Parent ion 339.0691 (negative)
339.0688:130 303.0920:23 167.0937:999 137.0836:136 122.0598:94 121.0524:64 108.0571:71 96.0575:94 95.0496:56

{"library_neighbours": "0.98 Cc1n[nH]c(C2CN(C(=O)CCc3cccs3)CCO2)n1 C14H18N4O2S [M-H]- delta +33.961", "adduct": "[M-H]-", "neutral_mass": "340.0761", "formula": "C14H17ClN4O2S", "fragments": "167.0937 C7H11N4O-; 137.0836 C6H9N4-; 96.0575 C4H6N3-", "rdbe": "8", "smiles": "C(CC(=O)N1CCOC(c2nc(C)n[nH]2)C1)c1ccc(Cl)s1", "instrument": "Bruker timsTOF Pro 2", "collision_energy": "20/40/60 eV combined", "ccs": "177.6"}
